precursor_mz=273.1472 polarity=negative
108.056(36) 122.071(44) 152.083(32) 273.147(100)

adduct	[M-H]-
formula	C13H18N6O
fragments	152.083 C7H10N3O-, 122.071 C6H8N3-, 108.056 C5H6N3-
groups	pyrimidine
smiles	Cc1nccc(NCC2CCOC2c2nnc(C)[nH]2)n1
instrument	Bruker timsTOF Pro 2
collision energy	20 eV
ccs	187.0
